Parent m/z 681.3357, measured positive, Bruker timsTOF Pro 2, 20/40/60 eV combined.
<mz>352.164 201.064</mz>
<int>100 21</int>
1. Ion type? [2M+Na]+
2. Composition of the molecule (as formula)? C18H23N3O3
3. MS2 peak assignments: 352.164 C18H23N3NaO3+; 201.064 C9H10N2NaO2+
4. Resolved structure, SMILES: COc1cc(C)ccc1CNC(=O)c1c(C)nc(C(C)C)[nH]c1=O
